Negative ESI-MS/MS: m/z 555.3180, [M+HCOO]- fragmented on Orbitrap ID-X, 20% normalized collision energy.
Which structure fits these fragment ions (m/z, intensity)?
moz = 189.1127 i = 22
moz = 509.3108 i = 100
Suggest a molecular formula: C28H46O8
Which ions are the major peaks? 509.3108 C28H45O8-, 189.1127 C9H17O4-
Which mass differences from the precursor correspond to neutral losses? CH2O2 (formic acid from the adduct) to 509.3108
Assign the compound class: Steroids and steroid derivatives / Bile acids, alcohols and derivatives
Give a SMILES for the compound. CC(CC(O)C(C)(O)C1CCC2(O)C3=CC(=O)C4CC(O)C(O)CC4(C)C3CCC12C)C(C)(O)CO
Which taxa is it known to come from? Chenopodium quinoa
